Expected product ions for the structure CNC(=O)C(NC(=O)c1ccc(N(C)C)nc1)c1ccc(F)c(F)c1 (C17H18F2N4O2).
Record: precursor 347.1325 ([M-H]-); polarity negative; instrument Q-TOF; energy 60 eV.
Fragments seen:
Abundant (30-100%) at m/z 113.021 [C6H3F2-]; 121.077 [C7H9N2-].
Less abundant (5-30%) at m/z 76.020; 93.014 [C6H2F-]; 256.071 [C14H8F2N3-].
Low abundance (0-5%) at m/z 73.007 [C6H-]; 138.017 [C7H2F2N-]; 140.030 [C7H4F2N-].
Ion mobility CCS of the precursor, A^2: 187.1
